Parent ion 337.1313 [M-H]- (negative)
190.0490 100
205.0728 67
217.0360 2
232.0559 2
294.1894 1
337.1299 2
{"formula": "C18H18N4O3", "fragments": "205.0728 C9H9N4O2-", "groups": "amide; benzene ring; pyridine; pyrimidine", "smiles": "CC(C(=O)Nc1cnc2c(c1)c(=O)n(C)c(=O)n2C)c1ccccc1", "name": "N-{1,3-dimethyl-2,4-dioxo-1H,2H,3H,4H-pyrido[2,3-d]pyrimidin-6-yl}-2-phenylpropanamide", "instrument": "Bruker timsTOF Pro 2", "collision_energy": "40 eV", "ccs": "187.3"}
